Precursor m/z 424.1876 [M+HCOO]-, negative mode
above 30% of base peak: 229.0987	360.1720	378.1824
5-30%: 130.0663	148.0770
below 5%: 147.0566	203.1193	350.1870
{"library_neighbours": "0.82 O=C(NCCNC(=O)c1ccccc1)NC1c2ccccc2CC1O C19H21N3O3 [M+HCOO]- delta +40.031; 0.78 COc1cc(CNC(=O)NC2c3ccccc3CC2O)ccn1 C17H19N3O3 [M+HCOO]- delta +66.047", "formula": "C22H25N3O3", "smiles": "O=C(NCc1cccc(NC(=O)C2CCC2)c1)NC1c2ccccc2CC1O", "name": "N-[3-({[(2-hydroxy-2,3-dihydro-1H-inden-1-yl)carbamoyl]amino}methyl)phenyl]cyclobutanecarboxamide", "instrument": "Bruker timsTOF Pro 2", "collision_energy": "20/40/60 eV combined", "ccs": "206.9"}
